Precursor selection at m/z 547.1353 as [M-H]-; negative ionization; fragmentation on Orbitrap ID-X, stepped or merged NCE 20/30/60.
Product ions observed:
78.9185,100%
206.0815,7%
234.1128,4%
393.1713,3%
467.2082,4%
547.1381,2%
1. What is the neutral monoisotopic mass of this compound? 548.1423
2. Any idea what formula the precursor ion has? C28H28BrN4O3-
3. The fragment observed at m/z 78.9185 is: Br-
4. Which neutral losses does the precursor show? BrH (hydrogen bromide) to 467.2082
5. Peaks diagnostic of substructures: 78.9185 = bromide
6. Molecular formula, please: C28H29BrN4O3
7. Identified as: Zaurategrast ethyl ester
8. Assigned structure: CCOC(=O)C(Cc1ccc(Nc2nccc3ccncc23)cc1)NC1=C(Br)C(=O)C12CCCCC2
